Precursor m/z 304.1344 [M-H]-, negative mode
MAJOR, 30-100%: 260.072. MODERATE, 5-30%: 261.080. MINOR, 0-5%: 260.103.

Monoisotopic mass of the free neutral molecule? 305.1416
Formulas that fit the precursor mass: C20H19NO2 (+0.3 ppm), C14H25Cl2N3 (-2.9 ppm), C15H20ClN5 (+3.1 ppm), C8H22F2N5O3P (-3.8 ppm); 15 CHNOPSFCl formulas within 5 ppm
Formula: C20H19NO2
Which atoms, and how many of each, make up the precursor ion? C20H18NO2-
Note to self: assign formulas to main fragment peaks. 261.080 C17H11NO2-; 260.072 C17H10NO2-
Rings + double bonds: 12
Molecular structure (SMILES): CC(C)Oc1ccc(C(=O)Nc2ccc3ccccc3c2)cc1
Which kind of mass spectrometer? Orbitrap ID-X
CE: 45% (normalized)
